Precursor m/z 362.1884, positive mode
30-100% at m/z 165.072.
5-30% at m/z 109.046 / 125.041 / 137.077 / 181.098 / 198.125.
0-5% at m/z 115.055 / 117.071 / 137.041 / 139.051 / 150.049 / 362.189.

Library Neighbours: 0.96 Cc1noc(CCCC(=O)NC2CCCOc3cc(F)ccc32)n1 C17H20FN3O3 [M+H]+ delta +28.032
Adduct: [M+H]+
Formula: C19H24FN3O3
Precursor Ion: C19H25FN3O3+
Smiles: CCCc1noc(CCCC(=O)NC2CCCOc3cc(F)ccc32)n1
Instrument: Bruker timsTOF Pro 2
Collision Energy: 20/40/60 eV combined
Ccs: 190.7
